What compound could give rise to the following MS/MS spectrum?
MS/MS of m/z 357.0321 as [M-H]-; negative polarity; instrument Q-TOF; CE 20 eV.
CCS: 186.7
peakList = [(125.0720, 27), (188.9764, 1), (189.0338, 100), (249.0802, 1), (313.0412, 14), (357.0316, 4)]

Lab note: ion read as [M-H]-, so M = 357.0321 + 1.0073 = 358.0394 Da.
With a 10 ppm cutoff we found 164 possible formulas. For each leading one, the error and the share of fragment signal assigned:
C7H14F4N4O4S2 +0.3 ppm, 100%
C14H15ClN2O5S +1.0 ppm, 100%
C13H15N2O6PS +1.5 ppm, 100%
Fragments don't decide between C14H15ClN2O5S and C7H14F4N4O4S2 here. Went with C14H15ClN2O5S (+1.0 ppm, RDBE 8).
Given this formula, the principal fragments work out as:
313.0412 C13H14ClN2O3S-, loss of carbon dioxide (CO2)
189.0338 C6H9N2O3S-, loss of C8H5ClO2
125.0720 C6H9N2O-, loss of C8H5ClO4S
Hence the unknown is Cc1c(C(=O)O)cc(Cl)cc1S(=O)(=O)N1CC(=O)N(C2CC2)C1, corresponding to C14H15ClN2O5S.
